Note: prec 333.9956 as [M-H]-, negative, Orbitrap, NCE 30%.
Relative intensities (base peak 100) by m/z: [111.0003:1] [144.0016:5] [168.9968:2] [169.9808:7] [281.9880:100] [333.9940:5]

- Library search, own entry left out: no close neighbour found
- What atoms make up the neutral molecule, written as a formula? C15H8Cl2FN3O
- Formula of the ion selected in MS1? C15H7Cl2FN3O-
- Main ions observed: 144.0016 C6H4ClFN-
- Class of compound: Phenylhydrazines
- Best-matching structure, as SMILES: N#CC(=NNc1ccc(F)c(Cl)c1)C(=O)c1ccc(Cl)cc1
- Give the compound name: SC99
